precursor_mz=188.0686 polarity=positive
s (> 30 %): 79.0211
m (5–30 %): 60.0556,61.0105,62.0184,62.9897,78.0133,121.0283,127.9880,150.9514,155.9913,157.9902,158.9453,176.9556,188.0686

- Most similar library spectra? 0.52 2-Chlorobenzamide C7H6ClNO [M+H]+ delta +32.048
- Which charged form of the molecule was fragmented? [M+Na]+
- what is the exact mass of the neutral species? 165.0790
- Formula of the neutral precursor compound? C9H11NO2
- Precursor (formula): C9H11NNaO2+
- Structure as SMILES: C(N)(=O)c1ccccc1OCC
- Identified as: 2-ETHOXYBENZAMIDE
- Instrument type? Orbitrap ID-X
- Which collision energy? NCE 20%
